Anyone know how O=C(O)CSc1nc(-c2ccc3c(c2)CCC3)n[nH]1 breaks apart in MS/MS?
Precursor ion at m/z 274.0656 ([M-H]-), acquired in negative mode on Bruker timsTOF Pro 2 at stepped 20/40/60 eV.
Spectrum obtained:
abundant [>30%]: [215.0522; 230.0758]
less abundant [5-30%]: [187.0459]
low abundance [<5%]: [274.0650]
CCS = 167.3
